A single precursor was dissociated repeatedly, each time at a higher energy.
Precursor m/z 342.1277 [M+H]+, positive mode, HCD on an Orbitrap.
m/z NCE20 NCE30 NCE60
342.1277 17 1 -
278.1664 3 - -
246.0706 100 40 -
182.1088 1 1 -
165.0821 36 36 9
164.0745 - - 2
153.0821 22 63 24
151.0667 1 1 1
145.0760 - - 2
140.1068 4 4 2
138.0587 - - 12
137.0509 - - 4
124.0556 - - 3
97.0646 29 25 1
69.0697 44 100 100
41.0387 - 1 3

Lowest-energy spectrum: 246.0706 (C9H13FN3O2S+) on top. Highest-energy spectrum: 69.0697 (C5H9+) on top.
Which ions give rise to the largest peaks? 246.0706 C9H13FN3O2S+, 165.0821 C9H10FN2+, 153.0821 C8H10FN2+, 97.0646 C6H9O+, 69.0697 C5H9+
What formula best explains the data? C15H20FN3O3S
Output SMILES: CN1c2ccc(F)cc2N(CCNC(=O)C2CCCC2)S1(=O)=O
